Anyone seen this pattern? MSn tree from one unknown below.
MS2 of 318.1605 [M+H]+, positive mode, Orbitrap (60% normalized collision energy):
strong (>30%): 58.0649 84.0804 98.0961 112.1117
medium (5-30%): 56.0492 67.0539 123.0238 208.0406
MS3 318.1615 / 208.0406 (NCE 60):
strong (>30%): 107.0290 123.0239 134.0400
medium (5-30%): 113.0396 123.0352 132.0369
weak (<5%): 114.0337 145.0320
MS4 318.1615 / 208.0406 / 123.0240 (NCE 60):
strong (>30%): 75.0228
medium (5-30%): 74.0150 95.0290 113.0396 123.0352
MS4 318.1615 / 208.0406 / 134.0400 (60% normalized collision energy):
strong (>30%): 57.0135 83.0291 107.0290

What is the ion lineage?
C17H21FN3O2+, minus C4H15FN2 gives C13H6NO2+
Which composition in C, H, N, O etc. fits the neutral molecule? C17H20FN3O2
Can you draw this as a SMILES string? CCN1CCCC1CNC(=O)c1cc(-c2ccccc2F)on1
